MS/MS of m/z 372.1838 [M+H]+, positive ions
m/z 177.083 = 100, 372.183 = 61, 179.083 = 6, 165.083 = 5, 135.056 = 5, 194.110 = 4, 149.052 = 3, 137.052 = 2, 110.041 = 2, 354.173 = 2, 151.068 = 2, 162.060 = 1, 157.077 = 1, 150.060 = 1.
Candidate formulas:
C19H22FN5O2 (+2.1 ppm), C11H26FN7O4S (+3.8 ppm), C18H26FNO6 (+5.7 ppm); 55 CHNOPSFCl formulas within 10 ppm
Formula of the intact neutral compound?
C19H22FN5O2
Which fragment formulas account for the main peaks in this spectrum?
194.110 C10H13FN3+, 179.083 C9H11N2O2+, 177.083 C10H10FN2+, 165.083 C9H10FN2+, 149.052 C8H6FN2+
Give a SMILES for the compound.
CC1Cc2c(C(=O)NCCc3nc4c(F)cccc4n3C)n[nH]c2C(C)O1
Instrument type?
Bruker timsTOF Pro 2
CE:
stepped 20/40/60 eV
Collision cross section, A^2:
191.0
